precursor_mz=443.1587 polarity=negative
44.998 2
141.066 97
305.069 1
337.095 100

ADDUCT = [M+HCOO]-
FORMULA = C19H27ClN2O5
PRECURSOR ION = C20H28ClN2O7-
CLASS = Organic acids and derivatives > Peptidomimetics > Hybrid peptides
NAME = (S,S)-Valifenalate
SMILES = COC(=O)CC(NC(=O)C(NC(=O)OC(C)C)C(C)C)c1ccc(Cl)cc1
INSTRUMENT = Orbitrap ID-X
COLLISION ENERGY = 20% (normalized)
